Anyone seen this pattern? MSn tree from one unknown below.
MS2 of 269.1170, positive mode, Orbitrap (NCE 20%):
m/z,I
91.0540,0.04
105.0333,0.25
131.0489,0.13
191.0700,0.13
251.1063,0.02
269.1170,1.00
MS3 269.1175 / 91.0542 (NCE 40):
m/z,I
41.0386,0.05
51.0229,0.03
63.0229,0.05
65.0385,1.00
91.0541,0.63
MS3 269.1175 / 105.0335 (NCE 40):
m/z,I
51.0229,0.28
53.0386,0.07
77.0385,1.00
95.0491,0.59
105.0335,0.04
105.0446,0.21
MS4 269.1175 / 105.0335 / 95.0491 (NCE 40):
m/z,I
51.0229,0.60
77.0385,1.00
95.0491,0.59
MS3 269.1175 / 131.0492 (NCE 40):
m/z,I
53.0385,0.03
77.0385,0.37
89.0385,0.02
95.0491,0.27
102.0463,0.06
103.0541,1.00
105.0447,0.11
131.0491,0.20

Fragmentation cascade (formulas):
C17H17O3+, minus C10H10O3 gives C7H7+
C17H17O3+, minus C10H12O2 gives C7H5O+
C17H17O3+, minus C8H10O2 gives C9H7O+
adduct: [M+H]+
formula: C17H16O3
smiles: COc1ccc(C=CC(=O)c2ccccc2)cc1OC
name: 3,4-Dimethoxychalcone
